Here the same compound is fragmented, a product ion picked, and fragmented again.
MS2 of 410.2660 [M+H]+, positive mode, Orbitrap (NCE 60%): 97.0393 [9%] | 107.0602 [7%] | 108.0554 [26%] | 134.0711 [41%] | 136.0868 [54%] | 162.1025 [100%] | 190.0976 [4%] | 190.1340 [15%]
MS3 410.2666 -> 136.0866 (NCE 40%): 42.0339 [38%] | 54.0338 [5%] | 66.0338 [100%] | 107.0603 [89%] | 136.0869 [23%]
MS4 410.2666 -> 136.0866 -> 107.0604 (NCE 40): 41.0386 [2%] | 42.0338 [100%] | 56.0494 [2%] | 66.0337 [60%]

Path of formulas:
C22H32N7O+ -(C15H22N4O)-> C7H10N3+ -(CH3N)-> C6H7N2+
Determine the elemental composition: C22H31N7O. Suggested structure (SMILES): Cc1cc(N2CCC(N(C)C(=O)C3CCCN(c4ncccn4)C3)CC2)nc(C)n1.
